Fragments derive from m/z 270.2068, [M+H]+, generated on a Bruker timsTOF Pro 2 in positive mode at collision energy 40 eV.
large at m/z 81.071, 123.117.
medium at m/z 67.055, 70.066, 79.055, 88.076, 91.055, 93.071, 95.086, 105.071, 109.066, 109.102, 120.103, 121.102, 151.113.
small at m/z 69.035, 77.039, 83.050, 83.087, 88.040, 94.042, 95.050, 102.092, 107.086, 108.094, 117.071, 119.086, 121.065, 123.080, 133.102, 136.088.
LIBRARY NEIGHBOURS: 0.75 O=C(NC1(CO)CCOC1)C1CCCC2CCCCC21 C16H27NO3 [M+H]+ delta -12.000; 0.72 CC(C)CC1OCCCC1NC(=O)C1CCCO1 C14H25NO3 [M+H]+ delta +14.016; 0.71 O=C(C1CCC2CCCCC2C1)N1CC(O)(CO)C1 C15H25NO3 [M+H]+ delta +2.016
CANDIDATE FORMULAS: C15H27NO3 (+1.6 ppm), C8H24FN7O2 (+7.3 ppm), C13H24FN5 (-7.6 ppm)
FORMULA: C15H27NO3
FRAGMENTS: 123.117 C9H15+, 120.103 C5H14NO2+, 109.066 C7H9O+, 105.071 C8H9+, 95.086 C7H11+, 93.071 C7H9+, 81.071 C6H9+, 79.055 C6H7+
GROUPS: amide; alcohol; methoxy
SMILES: COCC(O)CN(C)C(=O)C1C(C=C(C)C)C1(C)C
NAME: N-(2-hydroxy-3-methoxypropyl)-N,2,2-trimethyl-3-(2-methylprop-1-en-1-yl)cyclopropane-1-carboxamide
